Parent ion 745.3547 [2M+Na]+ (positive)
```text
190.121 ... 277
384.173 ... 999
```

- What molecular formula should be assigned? C19H27N3O2S
- Assigned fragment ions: 190.121 C10H17NNaO+
- double_bond_equivalents: 8
- In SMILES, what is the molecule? C1(C2CCCO2)N(C(=O)Nc2nc3c(s2)CCCCC3)CC12CCC2
- Instrument: Bruker timsTOF Pro 2
- Collision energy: 60 eV
- CCS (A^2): 280.9
